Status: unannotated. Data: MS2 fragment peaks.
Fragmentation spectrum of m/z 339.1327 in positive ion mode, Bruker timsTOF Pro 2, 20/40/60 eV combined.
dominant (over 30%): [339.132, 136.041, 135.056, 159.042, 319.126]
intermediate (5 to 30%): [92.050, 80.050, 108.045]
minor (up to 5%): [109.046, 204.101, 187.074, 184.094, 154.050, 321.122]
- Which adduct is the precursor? [M+H]+
- Identify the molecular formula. C17H17F3N2O2
- What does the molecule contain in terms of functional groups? amide, benzene ring, pyridine, trifluoromethyl
- Give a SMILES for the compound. c1cc(C(C)CNC(=O)c2c[nH]c(C)cc2=O)cc(C(F)(F)F)c1
